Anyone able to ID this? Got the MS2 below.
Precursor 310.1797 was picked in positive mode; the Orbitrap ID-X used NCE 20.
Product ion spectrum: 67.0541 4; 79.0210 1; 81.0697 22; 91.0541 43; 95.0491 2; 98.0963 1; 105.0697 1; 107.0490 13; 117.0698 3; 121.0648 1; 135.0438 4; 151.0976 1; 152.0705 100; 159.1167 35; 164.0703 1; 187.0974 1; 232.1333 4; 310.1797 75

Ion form [M+H]+; neutral M computed as 310.1797 - 1.0073 = 309.1724.
A 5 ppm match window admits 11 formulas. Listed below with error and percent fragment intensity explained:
C10H21F2N7O2 -0.2 ppm, 29%
C15H24ClN5 +1.3 ppm, 46%
C20H23NO2 -1.5 ppm, 99%
C13H20FN7O +3.5 ppm, 54%
C13H23N7S -3.7 ppm, 49%
C13H20FN7O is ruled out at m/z 152.0705, a fragment that C20H23NO2 explains as C8H10NO2+.
Best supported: C20H23NO2, mass error -1.5 ppm, RDBE 10.
My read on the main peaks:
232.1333 C14H18NO2+, loss of benzene (C6H6)
159.1167 C12H15+, loss of C8H9NO2
152.0705 C8H10NO2+, loss of C12H14
107.0490 C7H7O+, loss of C13H17NO
91.0541 C7H7+, loss of C13H17NO2
81.0697 C6H9+, loss of C14H15NO2
67.0541 C5H7+, loss of C15H17NO2
These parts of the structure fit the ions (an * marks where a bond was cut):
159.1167 *CC1(c2ccccc2)CCCC1
152.0705 *NC(=O)COc1ccccc1
107.0490 *COc1ccccc1
81.0697 *CC1(*)CCCC1
Confirmed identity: 2-phenoxy-N-[(1-phenylcyclopentyl)methyl]acetamide, C20H23NO2, O=C(COc1ccccc1)NCC1(c2ccccc2)CCCC1
